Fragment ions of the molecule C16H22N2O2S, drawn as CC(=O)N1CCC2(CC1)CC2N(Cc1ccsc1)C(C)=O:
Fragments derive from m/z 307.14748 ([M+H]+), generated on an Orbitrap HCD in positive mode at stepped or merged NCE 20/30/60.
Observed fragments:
intense at m/z 97.01063.
moderate at m/z 126.03701 150.09128 152.10688 167.11791 265.13694 307.14764.
faint at m/z 53.03871 93.06973 108.08072 110.09634 168.04772 209.12864.
